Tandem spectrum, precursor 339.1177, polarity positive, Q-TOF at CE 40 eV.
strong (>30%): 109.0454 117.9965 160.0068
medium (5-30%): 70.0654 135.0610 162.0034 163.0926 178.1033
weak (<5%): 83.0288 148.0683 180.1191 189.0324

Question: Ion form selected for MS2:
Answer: [M+H]+
Question: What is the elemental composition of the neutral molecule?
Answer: C16H19FN2O3S
Question: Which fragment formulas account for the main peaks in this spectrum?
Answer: 178.1033 C11H13FN+, 163.0926 C11H12F+, 160.0068 C5H6NO3S+, 135.0610 C9H8F+, 109.0454 C7H6F+
Question: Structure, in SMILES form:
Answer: Cc1noc(C)c1S(=O)(=O)N1CCCC1Cc1ccc(F)cc1
